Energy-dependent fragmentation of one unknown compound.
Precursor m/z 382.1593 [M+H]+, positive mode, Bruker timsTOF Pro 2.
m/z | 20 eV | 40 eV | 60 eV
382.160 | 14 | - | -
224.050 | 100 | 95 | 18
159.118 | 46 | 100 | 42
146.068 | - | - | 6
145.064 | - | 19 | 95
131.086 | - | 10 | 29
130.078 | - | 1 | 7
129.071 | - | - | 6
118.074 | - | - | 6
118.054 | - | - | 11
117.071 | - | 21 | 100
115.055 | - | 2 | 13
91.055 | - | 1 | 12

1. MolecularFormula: C21H23N3O2S
2. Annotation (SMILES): CC(Nc1ncnc2ccc(S(C)(=O)=O)cc12)c1ccc2c(c1)CCCC2
